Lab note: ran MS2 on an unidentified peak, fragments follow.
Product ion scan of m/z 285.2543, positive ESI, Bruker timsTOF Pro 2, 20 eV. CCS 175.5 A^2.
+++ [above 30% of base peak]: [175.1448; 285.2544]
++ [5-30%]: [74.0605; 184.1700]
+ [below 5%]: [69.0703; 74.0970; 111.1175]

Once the [M+H]+ adduct is accounted for, M = 285.2543 - 1.0073 = 284.2470 Da.
Only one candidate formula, C16H32N2O2, falls inside +/-10 ppm (+2.3 ppm; RDBE 2).
Reading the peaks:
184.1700 C11H22NO+, loss of C5H11NO
175.1448 C8H19N2O2+, loss of C8H14
74.0970 C4H12N+, loss of C12H21NO2
74.0605 C3H8NO+, loss of C13H25NO
Fragmentation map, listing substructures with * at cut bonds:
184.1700 *CN(CCO)C(C)C1CCCCC1
175.1448 *N(CCO)CC(=O)NCC(C)C
74.0970 *NCC(C)C
74.0605 *CN(*)CCO
Verdict: 2-[(1-cyclohexylethyl)(2-hydroxyethyl)amino]-N-(2-methylpropyl)acetamide, formula C16H32N2O2, SMILES CC(C)CNC(=O)CN(CCO)C(C)C1CCCCC1.
